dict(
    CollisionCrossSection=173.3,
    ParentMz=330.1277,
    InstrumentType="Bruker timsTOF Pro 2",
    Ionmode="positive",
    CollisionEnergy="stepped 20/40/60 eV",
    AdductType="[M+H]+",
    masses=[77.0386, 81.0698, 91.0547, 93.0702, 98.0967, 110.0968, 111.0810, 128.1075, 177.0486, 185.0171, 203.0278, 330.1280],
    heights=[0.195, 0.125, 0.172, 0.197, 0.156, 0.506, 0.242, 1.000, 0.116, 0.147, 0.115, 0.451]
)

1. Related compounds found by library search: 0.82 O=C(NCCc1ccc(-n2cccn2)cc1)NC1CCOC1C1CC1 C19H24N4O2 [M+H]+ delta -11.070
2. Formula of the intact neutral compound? C17H19N3O2S
3. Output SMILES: O=C(Nc1csnc1-c1ccccc1)NC1CCOC1C1CC1
